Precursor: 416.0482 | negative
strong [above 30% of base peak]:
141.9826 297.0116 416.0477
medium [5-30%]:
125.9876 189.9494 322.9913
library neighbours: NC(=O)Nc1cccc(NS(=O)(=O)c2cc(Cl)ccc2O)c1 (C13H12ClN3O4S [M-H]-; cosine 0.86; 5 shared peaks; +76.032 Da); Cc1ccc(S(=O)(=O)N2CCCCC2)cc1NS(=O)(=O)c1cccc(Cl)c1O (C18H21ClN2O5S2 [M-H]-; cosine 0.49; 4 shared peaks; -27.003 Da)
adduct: [M-H]-
neutral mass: 417.0550
candidate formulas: C12H22Cl2N5O3PS (-0.8 ppm), C19H16ClN3O4S (+1.1 ppm), C17H18ClF2N3OS2 (+1.6 ppm), C13H5F6N9O (+8.0 ppm), C21H12FN5S2 (+8.8 ppm); 253 CHNOPSFCl formulas within 10 ppm
formula: C19H16ClN3O4S
smiles: O=C(Nc1ccccc1)Nc1cccc(NS(=O)(=O)c2cccc(Cl)c2O)c1
instrument: Bruker timsTOF Pro 2
collision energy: 20/40/60 eV combined
ccs: 191.9
